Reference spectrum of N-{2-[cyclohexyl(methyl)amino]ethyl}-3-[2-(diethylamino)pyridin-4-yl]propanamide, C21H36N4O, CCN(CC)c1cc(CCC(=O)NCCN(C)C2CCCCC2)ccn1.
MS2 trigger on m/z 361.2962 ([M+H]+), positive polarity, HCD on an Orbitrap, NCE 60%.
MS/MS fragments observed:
strong (>30%): 149.107 [C9H13N2+] 177.138 [C11H17N2+] 248.175 [C14H22N3O+]
medium (5-30%): 58.065 [C3H8N+] 176.118 [C10H14N3+] 177.102 [C10H13N2O+] 205.133 [C12H17N2O+] 220.144 [C12H18N3O+]
